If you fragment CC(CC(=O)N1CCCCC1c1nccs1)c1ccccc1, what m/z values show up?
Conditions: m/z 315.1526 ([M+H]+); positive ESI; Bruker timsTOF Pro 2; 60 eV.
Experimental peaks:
77.0399 (13, C6H5+), 79.0555 (16, C6H7+), 84.0820 (100, C5H10N+), 86.0070 (48, C3H4NS+), 91.0552 (10, C7H7+), 103.0552 (13, C8H7+), 105.0709 (99, C8H9+), 152.0537 (2, C8H10NS+)
Ion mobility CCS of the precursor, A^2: 168.0
